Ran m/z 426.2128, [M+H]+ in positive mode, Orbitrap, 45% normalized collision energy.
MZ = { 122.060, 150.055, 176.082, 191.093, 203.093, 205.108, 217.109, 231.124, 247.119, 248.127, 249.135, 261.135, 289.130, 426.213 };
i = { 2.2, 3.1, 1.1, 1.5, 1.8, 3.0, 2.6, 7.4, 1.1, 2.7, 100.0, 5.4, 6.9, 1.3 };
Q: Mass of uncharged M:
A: 425.2063
Q: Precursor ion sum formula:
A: C22H28N5O4+
Q: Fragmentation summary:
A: 289.130 C14H17N4O3+; 249.135 C12H17N4O2+; 231.124 C12H15N4O+
Q: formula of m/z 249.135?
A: C12H17N4O2+
Q: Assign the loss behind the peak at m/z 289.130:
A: C8H11NO
Q: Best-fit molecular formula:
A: C22H27N5O4
Q: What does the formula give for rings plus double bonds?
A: 12
Q: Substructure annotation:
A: amide; aniline nitrogen; benzene ring; morpholine; pyrimidine
Q: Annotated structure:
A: CCOc1ccc(NC(=O)Cn2c(N3CCOCC3)nc3cc(C)n(C)c3c2=O)cc1
Q: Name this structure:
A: 2-[5,6-DIMETHYL-2-(MORPHOLIN-4-YL)-4-OXO-3H,4H,5H-PYRROLO[3,2-D]PYRIMIDIN-3-YL]-N-(4-ETHOXYPHENYL)ACETAMIDE
